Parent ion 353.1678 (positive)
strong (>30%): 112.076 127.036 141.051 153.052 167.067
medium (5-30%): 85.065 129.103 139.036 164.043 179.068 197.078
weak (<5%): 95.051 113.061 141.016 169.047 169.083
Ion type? [M+H]+
Which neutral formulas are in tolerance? C19H26FO3P (+0.5 ppm), C18H22F2N2O3 (+1.9 ppm), C23H25ClO (+3.2 ppm), C12H23F2N6O2P (+4.8 ppm), C16H21F5N2O (+8.9 ppm); 57 CHNOPSFCl formulas within 10 ppm
Give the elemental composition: C18H22F2N2O3
Double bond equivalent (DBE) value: 8
Can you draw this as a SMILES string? CC1NC(=O)CCC1NC(=O)C1(c2ccc(F)cc2F)CCOCC1
Instrument: Bruker timsTOF Pro 2
Collision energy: 40 eV
CCS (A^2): 176.5
